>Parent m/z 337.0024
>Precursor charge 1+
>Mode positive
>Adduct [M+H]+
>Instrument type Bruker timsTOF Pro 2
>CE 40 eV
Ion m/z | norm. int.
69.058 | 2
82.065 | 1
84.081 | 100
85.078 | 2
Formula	C11H14BrFN2O2S
Diagnostic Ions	84.081 = tetrahydropyridinium (piperidine type)
Smiles	O=S(=O)(NC1CCCNC1)c1ccc(F)cc1Br
